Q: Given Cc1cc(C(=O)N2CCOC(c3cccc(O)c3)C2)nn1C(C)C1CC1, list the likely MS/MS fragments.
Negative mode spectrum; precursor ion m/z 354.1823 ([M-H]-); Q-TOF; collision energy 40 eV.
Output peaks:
- 81.0456  41%
- 107.0501  10%
- 119.0504  3%
- 121.0293  18%
- 125.0352  100%
- 133.0654  8%
- 134.0362  4%
- 135.0442  75%
- 144.0458  10%
- 148.0761  3%
- 149.1076  9%
- 150.0660  24%
- 158.0609  10%
- 160.0764  87%
- 178.0863  6%
- 199.0870  49%
- 242.0939  8%
- 255.1003  3%
- 286.1200  28%
- 354.1830  50%
